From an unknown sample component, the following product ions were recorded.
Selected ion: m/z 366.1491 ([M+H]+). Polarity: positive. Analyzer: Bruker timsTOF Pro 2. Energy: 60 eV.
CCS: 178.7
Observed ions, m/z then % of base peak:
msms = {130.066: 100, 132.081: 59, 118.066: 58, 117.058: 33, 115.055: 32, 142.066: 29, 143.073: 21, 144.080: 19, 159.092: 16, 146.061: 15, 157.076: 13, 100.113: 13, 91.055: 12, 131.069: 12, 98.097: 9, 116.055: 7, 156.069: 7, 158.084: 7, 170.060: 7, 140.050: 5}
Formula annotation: C17H23N3O4S. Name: (2R)-3-(1H-indol-3-yl)-2-{[(4-methylpiperidin-1-yl)sulfonyl]amino}propanoic acid. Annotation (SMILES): CC1CCN(S(=O)(=O)NC(Cc2c[nH]c3ccccc23)C(=O)O)CC1.
